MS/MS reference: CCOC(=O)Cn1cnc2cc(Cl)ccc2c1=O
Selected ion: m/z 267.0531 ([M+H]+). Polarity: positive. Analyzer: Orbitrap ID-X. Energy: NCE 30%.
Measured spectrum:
mz <- c(267.0534, 239.0219, 182.0004, 181.0165)
h <- c(22, 100, 6, 22)
label <- c("C12H12ClN2O3+", "C10H8ClN2O3+", NA, "C8H6ClN2O+")
